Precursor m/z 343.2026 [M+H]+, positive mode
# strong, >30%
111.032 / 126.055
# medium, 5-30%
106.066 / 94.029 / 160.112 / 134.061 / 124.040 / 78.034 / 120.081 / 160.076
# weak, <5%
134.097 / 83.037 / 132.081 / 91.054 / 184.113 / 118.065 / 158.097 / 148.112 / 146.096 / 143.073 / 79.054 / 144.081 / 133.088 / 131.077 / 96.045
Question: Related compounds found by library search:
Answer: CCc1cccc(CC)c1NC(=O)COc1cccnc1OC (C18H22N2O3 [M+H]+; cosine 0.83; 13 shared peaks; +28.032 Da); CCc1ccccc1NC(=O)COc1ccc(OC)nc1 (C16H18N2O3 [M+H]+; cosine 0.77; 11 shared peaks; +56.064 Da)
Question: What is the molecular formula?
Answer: C20H26N2O3
Question: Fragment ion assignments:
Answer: 160.112 C11H14N+, 126.055 C6H8NO2+, 124.040 C6H6NO2+, 111.032 C5H5NO2+, 94.029 C5H4NO+
Question: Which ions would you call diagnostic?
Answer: 91.054 = benzyl/tropylium
Question: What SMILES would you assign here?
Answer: c1cc(C(C)C)c(NC(=O)COc2cccnc2OC)c(C(C)C)c1
Question: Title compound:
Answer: N-[2,6-bis(propan-2-yl)phenyl]-2-[(2-methoxypyridin-3-yl)oxy]acetamide
Question: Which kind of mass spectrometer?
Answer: Bruker timsTOF Pro 2
Question: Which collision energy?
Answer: 60 eV
Question: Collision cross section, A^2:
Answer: 185.3
